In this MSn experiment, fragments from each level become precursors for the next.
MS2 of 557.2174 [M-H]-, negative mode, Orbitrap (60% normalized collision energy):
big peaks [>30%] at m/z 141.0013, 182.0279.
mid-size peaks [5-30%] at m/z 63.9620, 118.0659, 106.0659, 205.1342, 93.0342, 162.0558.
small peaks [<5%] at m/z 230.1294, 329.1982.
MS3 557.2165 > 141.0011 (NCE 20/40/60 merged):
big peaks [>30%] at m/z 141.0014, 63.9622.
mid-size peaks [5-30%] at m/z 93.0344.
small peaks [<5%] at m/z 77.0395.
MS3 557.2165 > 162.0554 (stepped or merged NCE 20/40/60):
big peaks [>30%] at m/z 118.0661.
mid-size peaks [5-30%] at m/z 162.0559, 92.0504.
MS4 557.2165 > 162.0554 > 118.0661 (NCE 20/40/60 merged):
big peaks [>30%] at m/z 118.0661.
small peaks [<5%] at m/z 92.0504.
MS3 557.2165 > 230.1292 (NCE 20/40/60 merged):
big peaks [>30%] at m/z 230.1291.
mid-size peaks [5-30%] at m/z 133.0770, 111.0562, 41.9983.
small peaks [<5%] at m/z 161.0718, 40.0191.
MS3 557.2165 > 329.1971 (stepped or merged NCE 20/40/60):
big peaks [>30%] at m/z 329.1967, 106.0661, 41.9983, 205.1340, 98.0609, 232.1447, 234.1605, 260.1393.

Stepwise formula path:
C26H33N6O6S- -(C20H28N6O4)-> C6H5O2S-
C26H33N6O6S- -(C17H25N5O4S)-> C9H8NO2- -(CO2)-> C8H8N-
1. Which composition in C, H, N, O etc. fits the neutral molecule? C26H34N6O6S
2. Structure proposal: NC(N)=NCCCCC(=O)Nc1ccc(CC(NC(=O)C2CCCN2S(=O)(=O)c2ccccc2)C(=O)O)cc1
